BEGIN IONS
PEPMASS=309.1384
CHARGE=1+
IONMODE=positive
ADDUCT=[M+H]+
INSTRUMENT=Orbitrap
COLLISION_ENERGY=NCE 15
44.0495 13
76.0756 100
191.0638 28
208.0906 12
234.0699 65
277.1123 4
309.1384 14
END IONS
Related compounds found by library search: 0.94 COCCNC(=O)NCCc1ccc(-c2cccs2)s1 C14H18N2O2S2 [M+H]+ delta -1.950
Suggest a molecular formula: C14H20N4O2S
Elemental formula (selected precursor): C14H21N4O2S+
MS2 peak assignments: 277.1123 C13H17N4OS+; 234.0699 C11H12N3OS+; 208.0906 C10H14N3S+; 191.0638 C10H11N2S+; 76.0756 C3H10NO+; 44.0495 C2H6N+
Which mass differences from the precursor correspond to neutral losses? CH4O (methanol) to 277.1123
Q: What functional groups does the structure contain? methoxy; urea; thiophene; pyrazole
Proposed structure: COCCNC(=O)NCCc1ccc(-c2cnn(C)c2)s1
